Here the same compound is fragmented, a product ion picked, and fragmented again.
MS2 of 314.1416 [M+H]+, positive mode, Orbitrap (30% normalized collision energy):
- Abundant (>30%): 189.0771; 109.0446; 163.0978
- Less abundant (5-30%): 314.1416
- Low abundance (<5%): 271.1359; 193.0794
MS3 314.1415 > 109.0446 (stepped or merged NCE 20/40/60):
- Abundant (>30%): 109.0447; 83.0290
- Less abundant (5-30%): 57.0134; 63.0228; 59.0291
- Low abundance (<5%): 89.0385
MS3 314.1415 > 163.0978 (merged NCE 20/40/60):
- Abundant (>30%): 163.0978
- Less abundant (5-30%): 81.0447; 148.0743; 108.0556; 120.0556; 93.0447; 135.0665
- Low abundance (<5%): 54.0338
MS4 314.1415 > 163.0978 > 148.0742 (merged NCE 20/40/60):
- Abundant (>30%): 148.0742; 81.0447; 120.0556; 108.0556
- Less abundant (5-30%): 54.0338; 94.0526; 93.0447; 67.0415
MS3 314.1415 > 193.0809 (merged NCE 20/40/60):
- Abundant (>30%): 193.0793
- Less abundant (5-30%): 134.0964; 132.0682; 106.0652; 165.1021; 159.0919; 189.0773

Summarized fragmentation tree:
C16H17FN5O+ -(C9H11N5O)-> C7H6F+
C16H17FN5O+ -(C8H6FNO)-> C8H11N4+ -(CH3)-> C7H8N4+
{"formula": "C16H16FN5O", "smiles": "CCc1nc2c(NC(=O)NCc3ccc(F)cc3)cccn2n1", "name": "3-{2-ETHYL-[1,2,4]TRIAZOLO[1,5-A]PYRIDIN-8-YL}-1-[(4-FLUOROPHENYL)METHYL]UREA"}
